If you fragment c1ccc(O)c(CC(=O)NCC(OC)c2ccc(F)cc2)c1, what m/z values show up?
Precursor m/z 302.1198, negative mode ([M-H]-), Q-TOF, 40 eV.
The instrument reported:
77.040 2 C6H5-
105.035 2 C7H5O-
106.043 7 C7H6O-
107.050 100 C7H7O-
133.029 45 C8H5O2-
134.037 4 C8H6O2-
136.056 18 C8H7FN-
